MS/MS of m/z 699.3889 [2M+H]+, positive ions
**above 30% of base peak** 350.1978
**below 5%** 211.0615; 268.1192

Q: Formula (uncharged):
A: C20H23N5O
Q: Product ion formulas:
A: 350.1978 C20H24N5O+, 211.0615 C11H7N4O+
Q: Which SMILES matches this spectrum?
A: N#Cc1cnn(-c2ccc(C(=O)N(C3CCCCC3)C3CC3)cc2)c1N
Q: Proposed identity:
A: 4-(5-amino-4-cyano-1H-pyrazol-1-yl)-N-cyclohexyl-N-cyclopropylbenzamide
Q: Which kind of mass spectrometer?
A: Bruker timsTOF Pro 2
Q: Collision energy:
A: 20 eV
Q: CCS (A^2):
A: 276.1
